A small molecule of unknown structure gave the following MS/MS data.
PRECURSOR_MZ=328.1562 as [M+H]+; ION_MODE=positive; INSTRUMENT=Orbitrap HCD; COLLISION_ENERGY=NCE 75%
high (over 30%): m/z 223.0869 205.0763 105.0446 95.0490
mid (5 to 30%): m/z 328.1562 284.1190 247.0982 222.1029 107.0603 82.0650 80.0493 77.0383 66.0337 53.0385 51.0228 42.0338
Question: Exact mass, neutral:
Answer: 327.1484
Question: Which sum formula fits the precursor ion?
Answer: C20H18N5+
Question: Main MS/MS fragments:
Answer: 222.1029 C14H12N3+; 205.0763 C14H9N2+; 105.0446 C6H5N2+
Question: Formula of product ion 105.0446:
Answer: C6H5N2+
Question: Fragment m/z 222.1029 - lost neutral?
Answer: C6H6N2
Question: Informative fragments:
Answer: 77.0383 = phenyl
Question: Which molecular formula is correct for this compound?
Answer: C20H17N5
Question: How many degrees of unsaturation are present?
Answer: 15
Question: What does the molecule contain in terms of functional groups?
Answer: aniline nitrogen; benzene ring; pyrimidine
Question: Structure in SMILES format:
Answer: Cc1cc(C)nc(Nc2nc(-c3ccccc3)c3ccccc3n2)n1
